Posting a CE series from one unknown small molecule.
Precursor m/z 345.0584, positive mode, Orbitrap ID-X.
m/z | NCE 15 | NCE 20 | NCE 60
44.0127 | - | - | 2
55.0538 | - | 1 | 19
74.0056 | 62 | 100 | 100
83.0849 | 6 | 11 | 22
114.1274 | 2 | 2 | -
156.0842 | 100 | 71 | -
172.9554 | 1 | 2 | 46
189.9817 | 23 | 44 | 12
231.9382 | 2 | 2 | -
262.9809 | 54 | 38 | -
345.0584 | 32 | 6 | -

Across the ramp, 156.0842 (C8H14NS+) is the base peak at the low end and 74.0056 (C2H4NS+) at the high end.
1. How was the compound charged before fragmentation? [M+H]+
2. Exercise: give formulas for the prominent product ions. 262.9809 C9H9Cl2N2OS+; 189.9817 C7H6Cl2NO+; 172.9554 C7H3Cl2O+; 156.0842 C8H14NS+; 83.0849 C6H11+; 74.0056 C2H4NS+; 55.0538 C4H7+
3. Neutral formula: C15H18Cl2N2OS
4. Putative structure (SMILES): CN(C(=S)NC(=O)c1ccc(Cl)cc1Cl)C1CCCCC1
